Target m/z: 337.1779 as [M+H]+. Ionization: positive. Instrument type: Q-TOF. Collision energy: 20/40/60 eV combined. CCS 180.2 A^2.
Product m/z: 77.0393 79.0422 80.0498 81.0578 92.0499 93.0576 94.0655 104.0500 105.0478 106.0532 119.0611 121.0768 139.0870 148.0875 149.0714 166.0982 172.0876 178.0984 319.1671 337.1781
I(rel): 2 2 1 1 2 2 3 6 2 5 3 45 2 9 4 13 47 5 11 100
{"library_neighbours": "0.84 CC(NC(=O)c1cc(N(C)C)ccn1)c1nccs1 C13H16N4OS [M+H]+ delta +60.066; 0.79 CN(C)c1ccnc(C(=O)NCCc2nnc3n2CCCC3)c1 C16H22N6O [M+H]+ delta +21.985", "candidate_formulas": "C18H20N6O (+2.3 ppm), C13H20F4N6 (+6.1 ppm), C20H29ClS (+8.3 ppm); 39 CHNOPSFCl formulas within 10 ppm", "formula": "C18H20N6O", "fragments": "319.1671 C18H19N6+; 178.0984 C9H12N3O+; 172.0876 C10H10N3+; 166.0982 C8H12N3O+; 148.0875 C8H10N3+; 121.0768 C7H9N2+; 106.0532 C6H6N2+; 104.0500 C7H6N+", "smiles": "c1cccc(-c2n[nH]c(CCNC(=O)c3cc(N(C)C)ccn3)n2)c1"}
